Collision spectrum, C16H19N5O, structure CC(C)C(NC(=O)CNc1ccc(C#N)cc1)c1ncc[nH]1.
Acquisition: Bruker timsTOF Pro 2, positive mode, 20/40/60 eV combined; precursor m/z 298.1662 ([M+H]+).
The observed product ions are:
# ProductMz | Relative intensity (%) | annotation
69.046 | 3 | C3H5N2+
81.045 | 6 | C4H5N2+
82.053 | 6 | C4H6N2+
104.050 | 2 | C7H6N+
107.061 | 6 | C6H7N2+
108.069 | 19 | C6H8N2+
123.092 | 100 | C7H11N2+
131.061 | 24 | C8H7N2+
140.119 | 6 | C7H14N3+
176.083 | 2 | C9H10N3O+
298.167 | 27 | C16H20N5O+
CCS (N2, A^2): 177.1
